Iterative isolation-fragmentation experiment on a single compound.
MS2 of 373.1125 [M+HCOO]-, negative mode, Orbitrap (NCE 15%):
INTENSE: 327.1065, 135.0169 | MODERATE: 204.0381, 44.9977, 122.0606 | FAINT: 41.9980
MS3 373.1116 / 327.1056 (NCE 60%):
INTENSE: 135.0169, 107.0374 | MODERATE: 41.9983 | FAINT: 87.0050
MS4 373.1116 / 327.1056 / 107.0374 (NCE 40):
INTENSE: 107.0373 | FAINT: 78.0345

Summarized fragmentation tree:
C15H16F3N4O4-, minus CH2O2 gives C14H14F3N4O2-
1. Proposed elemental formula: C14H15F3N4O2
2. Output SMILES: COc1cccc(NC(=O)NCCn2ccc(C(F)(F)F)n2)c1
